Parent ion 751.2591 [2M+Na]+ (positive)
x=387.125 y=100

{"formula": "C17H18F2N4O3", "instrument": "Bruker timsTOF Pro 2", "collision_energy": "stepped 20/40/60 eV", "ccs": "248.2"}
